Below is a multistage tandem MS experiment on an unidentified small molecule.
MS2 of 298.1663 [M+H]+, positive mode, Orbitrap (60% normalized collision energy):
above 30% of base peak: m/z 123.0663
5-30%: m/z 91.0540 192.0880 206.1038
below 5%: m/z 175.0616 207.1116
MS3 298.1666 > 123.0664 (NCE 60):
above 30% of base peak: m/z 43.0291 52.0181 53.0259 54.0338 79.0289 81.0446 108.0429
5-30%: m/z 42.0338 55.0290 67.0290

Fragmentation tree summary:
C16H20N5O+ -(C11H13NO)-> C5H7N4+
1. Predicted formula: C16H19N5O
2. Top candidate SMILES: Cn1ncc(-c2noc(C(C)(C)Cc3ccccc3)n2)c1N
